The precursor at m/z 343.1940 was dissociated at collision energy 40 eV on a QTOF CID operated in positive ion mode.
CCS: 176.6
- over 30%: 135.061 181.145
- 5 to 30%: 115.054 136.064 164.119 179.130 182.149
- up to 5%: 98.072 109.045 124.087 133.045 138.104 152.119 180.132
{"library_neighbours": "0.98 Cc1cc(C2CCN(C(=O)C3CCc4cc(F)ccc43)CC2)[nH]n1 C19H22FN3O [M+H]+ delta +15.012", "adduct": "[M+H]+", "candidate_formulas": "C16H24F2N4O2 (0.0 ppm), C15H31FO5S (-2.6 ppm), C13H31ClN4O2S (+3.2 ppm), C19H23FN4O (+3.3 ppm); 40 CHNOPSFCl formulas within 10 ppm", "formula": "C19H23FN4O", "fragments": "135.061 C9H8F+, 133.045 C9H6F+, 115.054 C9H7+", "rdbe": "10", "smiles": "CCc1nc(C2CCN(C(=O)C3CCc4cc(F)ccc43)CC2)n[nH]1"}
